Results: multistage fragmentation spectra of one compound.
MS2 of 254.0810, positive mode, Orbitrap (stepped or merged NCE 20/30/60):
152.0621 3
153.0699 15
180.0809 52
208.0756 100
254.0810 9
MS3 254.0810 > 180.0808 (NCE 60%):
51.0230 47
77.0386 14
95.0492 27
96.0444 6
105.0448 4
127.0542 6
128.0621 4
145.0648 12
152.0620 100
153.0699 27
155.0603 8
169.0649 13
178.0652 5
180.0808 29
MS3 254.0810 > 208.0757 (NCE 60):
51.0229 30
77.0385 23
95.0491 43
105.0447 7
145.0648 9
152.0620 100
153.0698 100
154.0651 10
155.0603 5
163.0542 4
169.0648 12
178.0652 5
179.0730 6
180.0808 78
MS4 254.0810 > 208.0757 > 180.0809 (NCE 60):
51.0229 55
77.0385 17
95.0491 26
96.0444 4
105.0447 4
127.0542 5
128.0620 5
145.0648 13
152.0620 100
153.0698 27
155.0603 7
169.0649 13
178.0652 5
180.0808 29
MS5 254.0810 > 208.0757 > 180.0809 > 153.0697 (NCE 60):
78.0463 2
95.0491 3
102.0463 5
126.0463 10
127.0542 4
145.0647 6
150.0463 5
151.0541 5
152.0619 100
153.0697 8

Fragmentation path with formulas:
C15H12NO3+ -(C2H2O3)-> C13H10N+
C15H12NO3+ -(CH2O2)-> C14H10NO+ -(CO)-> C13H10N+ -(CHN)-> C12H9+
Q: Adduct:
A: [M+H]+
Q: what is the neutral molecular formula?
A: C15H11NO3
Q: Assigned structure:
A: O=C(O)Cc1cccc2oc(-c3ccccc3)nc12
